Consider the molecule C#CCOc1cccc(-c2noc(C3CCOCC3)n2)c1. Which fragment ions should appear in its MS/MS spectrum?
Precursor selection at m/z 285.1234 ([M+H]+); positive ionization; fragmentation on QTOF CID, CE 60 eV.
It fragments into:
strong (>30%): 67.055 77.039 92.026
medium (5-30%): 65.040 85.065 101.039 102.046 134.048
